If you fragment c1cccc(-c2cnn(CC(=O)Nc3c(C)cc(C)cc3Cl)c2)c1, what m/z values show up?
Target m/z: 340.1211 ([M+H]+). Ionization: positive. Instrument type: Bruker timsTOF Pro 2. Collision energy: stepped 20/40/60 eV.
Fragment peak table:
s (above 30% of base peak): [103.0545; 130.0656; 157.0766; 340.1213]
m (5-30%): [77.0387; 128.0609; 168.0580]
CCS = 184.9
